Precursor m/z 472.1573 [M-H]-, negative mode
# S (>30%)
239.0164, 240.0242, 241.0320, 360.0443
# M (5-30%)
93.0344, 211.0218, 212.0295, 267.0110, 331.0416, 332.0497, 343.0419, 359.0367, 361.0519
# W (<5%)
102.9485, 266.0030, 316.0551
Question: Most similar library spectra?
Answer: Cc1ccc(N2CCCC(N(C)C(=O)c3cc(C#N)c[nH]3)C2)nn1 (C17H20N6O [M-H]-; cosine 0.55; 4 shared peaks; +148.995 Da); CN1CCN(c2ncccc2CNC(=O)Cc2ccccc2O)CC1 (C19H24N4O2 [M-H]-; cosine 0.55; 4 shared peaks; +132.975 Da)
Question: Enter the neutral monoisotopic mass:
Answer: 473.1661
Question: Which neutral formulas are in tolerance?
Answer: C20H28F5NO4S (-2.8 ppm), C28H27NO4S (-3.2 ppm), C18H23ClF3N9O (-4.3 ppm), C29H25F2NOS (+4.4 ppm), C20H29Cl2F4N3O (+4.6 ppm); 128 CHNOPSFCl formulas within 5 ppm
Question: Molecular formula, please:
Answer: C28H27NO4S
Question: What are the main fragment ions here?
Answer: 343.0419 C21H11O3S-, 267.0110 C15H7O3S-, 241.0320 C14H9O2S-, 240.0242 C14H8O2S-, 239.0164 C14H7O2S-, 212.0295 C13H8OS-, 211.0218 C13H7OS-, 93.0344 C6H5O-
Question: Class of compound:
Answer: Organooxygen compounds / Carbonyl compounds
Question: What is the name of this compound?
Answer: raloxifene
Question: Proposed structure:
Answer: O=C(c1ccc(OCCN2CCCCC2)cc1)c1c(-c2ccc(O)cc2)sc2cc(O)ccc12
Question: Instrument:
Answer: Orbitrap ID-X
Question: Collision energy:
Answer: NCE 60%
